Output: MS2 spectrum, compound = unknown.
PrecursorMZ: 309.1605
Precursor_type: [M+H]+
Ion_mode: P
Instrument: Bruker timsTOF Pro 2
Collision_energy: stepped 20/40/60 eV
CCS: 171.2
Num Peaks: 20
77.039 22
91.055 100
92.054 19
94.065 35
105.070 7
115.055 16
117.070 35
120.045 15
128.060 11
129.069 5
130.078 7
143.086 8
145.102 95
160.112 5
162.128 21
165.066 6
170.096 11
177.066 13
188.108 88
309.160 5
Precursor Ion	C19H21N2O2+
Fragments	188.108 C12H14NO+; 145.102 C11H13+; 91.055 C7H7+
Formula	C19H20N2O2
Groups	amide; benzene ring; piperidine
Smiles	O=C(Nc1ccccc1)C(=O)N1CCCCC1c1ccccc1
